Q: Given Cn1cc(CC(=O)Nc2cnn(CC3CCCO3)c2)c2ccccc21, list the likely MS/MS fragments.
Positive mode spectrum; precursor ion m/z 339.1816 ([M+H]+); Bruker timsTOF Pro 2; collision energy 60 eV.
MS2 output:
mz_values = [77.039,103.054,115.055,117.071,127.055,128.050,130.065,131.073,143.074,144.082]
intensity_values = [5.4,6.3,4.9,3.6,2.9,8.0,2.8,3.1,13.5,100.0]
